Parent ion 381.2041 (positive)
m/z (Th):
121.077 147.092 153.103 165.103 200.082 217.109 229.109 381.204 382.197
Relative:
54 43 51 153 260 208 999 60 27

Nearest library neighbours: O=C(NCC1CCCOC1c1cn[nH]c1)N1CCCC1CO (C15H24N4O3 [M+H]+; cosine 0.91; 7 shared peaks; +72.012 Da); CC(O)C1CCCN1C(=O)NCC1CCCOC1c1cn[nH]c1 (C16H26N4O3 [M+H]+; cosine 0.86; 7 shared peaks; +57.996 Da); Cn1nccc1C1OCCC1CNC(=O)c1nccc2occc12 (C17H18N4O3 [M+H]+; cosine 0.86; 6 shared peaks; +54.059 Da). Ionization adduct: [M+H]+. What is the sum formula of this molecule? C20H24N6O2. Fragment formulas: 229.109 C12H13N4O+; 217.109 C11H13N4O+; 200.082 C11H10N3O+. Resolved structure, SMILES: CCc1c(C(=O)NCC2CCCOC2c2cn[nH]c2)cnn1-c1ccccn1. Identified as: rac-5-ethyl-N-{[(2R,3S)-2-(1H-pyrazol-4-yl)oxan-3-yl]methyl}-1-(pyridin-2-yl)-1H-pyrazole-4-carboxamide. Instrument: Bruker timsTOF Pro 2. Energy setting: 20 eV. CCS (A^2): 186.8.
